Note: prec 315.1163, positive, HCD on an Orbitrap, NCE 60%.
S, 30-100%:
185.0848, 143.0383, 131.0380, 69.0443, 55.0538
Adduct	[M+H]+
Candidate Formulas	C17H15F5 (-1.2 ppm), C12H21F2O5P (-1.4 ppm), C10H18N8S2 (-1.8 ppm), C11H24Cl2N4S (-2.7 ppm), C12H13F3N6O (-4.0 ppm); 26 CHNOPSFCl formulas within 5 ppm
Formula	C10H18N8S2
Precursor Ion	C10H19N8S2+
Fragments	185.0848 C7H13N4S+; 143.0383 C4H7N4S+; 131.0380 C3H7N4S+
Smiles	Cc1nnc(SCCCCSc2nnc(C)n2N)n1N
